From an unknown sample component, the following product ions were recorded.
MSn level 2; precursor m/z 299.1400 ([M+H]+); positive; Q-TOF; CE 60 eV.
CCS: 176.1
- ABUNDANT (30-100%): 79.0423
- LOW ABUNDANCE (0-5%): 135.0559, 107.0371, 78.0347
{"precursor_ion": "C17H19N2O3+", "formula": "C17H18N2O3", "rdbe": "10", "groups": "ester, amide, methoxy, benzene ring, pyridine", "smiles": "COC(=O)C(C)(CNC(=O)c1ccncc1)c1ccccc1"}
